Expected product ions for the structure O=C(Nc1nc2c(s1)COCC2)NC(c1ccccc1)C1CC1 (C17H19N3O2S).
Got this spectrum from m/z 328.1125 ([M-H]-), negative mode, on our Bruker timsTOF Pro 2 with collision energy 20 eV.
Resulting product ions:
83.992:5 125.018:100 150.997:11 155.029:59 298.103:60 299.102:3 328.113:16
